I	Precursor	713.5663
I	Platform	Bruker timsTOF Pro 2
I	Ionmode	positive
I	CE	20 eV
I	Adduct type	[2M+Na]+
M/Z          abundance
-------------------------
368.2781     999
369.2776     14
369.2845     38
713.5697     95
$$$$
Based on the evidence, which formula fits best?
C20H35N5
